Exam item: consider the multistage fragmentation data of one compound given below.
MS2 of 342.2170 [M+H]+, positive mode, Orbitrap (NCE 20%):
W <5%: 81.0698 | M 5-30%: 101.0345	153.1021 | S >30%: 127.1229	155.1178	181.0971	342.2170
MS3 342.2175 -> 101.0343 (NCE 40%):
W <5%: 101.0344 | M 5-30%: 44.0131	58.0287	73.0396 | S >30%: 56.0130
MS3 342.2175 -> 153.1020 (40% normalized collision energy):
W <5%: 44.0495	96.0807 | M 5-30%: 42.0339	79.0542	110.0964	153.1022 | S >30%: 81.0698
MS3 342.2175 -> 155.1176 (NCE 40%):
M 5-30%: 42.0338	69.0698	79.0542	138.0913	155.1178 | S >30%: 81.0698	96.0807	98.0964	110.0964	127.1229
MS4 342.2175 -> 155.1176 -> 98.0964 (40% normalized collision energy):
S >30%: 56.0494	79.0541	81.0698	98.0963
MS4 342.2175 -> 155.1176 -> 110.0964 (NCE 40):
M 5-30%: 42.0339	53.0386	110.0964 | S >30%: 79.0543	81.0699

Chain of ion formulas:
C20H28N3O2+ -(C17H23N)-> C3H5N2O2+
C20H28N3O2+ -(C12H15NO)-> C8H13N2O+
C20H28N3O2+ -(C12H13NO)-> C8H15N2O+ -(C2H3NO)-> C6H12N+
C20H28N3O2+ -(C12H13NO)-> C8H15N2O+ -(CH3NO)-> C7H12N+
formula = C20H27N3O2
smiles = CC1(CNC(=O)N2CC(=O)NC3CCCCC32)Cc2ccccc2C1
